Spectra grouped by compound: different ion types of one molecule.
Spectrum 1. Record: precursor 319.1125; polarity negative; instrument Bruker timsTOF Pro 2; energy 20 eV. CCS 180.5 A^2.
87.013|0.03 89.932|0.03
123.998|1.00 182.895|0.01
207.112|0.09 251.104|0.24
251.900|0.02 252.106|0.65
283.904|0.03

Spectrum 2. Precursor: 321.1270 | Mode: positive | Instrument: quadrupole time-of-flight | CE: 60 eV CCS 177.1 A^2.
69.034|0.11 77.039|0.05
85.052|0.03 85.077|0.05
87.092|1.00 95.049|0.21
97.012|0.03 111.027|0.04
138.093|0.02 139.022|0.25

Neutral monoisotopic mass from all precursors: 320.1198 from 319.1125 as [M-H]-; 320.1197 from 321.1270 as [M+H]+.
Question: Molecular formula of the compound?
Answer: C16H20N2O3S
Question: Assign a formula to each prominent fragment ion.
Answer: from the [M-H]- precursor, 123.998 C6H4OS-
Question: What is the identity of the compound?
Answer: 1-(4-cyclopropanecarbonylpiperazin-1-yl)-2-[(4-hydroxyphenyl)sulfanyl]ethan-1-one
Question: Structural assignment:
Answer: O=C(CSc1ccc(O)cc1)N1CCN(C(=O)C2CC2)CC1
